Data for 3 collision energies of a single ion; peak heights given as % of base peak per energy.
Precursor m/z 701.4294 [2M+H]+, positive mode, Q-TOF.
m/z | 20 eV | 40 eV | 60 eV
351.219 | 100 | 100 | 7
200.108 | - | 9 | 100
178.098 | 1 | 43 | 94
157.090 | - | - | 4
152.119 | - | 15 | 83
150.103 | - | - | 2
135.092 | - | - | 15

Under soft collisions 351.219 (C21H27N4O+) leads; under hard collisions 200.108 (C13H14NO+) leads.
Q: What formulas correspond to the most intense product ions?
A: 351.219 C21H27N4O+, 200.108 C13H14NO+, 178.098 C9H12N3O+, 152.119 C8H14N3+, 135.092 C8H11N2+
Q: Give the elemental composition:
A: C21H26N4O
Q: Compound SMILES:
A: CC(C)(C)c1ccc2cc(C(=O)N3CCC(c4ccn[nH]4)CC3)[nH]c2c1
